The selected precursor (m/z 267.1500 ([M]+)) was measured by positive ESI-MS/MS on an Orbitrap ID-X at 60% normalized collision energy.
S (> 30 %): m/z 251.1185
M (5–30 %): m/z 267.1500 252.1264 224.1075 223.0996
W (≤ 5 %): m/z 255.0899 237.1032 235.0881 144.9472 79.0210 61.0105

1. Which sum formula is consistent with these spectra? C17H19N2O+
2. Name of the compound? 3,6-bis(dimethylamino)xanthylium
3. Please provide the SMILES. CN(C)c1ccc2cc3ccc(=[N+](C)C)cc-3oc2c1
